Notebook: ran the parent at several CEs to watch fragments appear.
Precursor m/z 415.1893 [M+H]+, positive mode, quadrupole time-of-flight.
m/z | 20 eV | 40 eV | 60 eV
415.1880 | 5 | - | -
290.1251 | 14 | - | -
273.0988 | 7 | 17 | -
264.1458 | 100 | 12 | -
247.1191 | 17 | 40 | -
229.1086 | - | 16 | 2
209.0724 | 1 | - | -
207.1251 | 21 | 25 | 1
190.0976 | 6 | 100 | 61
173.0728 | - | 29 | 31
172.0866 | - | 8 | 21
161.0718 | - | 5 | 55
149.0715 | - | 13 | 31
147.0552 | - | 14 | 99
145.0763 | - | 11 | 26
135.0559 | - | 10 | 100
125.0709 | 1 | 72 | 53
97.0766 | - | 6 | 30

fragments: 290.1251 C13H16N5O3+, 273.0988 C13H13N4O3+, 264.1458 C12H18N5O2+, 247.1191 C12H15N4O2+, 229.1086 C12H13N4O+, 190.0976 C10H12N3O+, 172.0866 C10H10N3+, 147.0552 C8H7N2O+
formula: C20H23FN6O3
smiles: NC(=O)c1cccnc1N1CCN(C(=O)CNC(=O)NCc2ccc(F)cc2)CC1
